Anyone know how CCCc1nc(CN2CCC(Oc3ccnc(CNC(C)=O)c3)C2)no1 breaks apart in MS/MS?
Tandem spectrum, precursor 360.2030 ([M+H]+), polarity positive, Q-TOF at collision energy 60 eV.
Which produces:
**s (>30%)** 82.065 [C5H8N+]
**m (5-30%)** 67.042 [C4H5N+],80.049 [C5H6N+],108.045 [C6H6NO+],124.087 [C6H10N3+],125.071 [C6H9N2O+]
**w (<5%)** 68.049 [C4H6N+],70.066 [C4H8N+],107.061 [C6H7N2+],109.076 [C6H9N2+]
CCS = 186.6
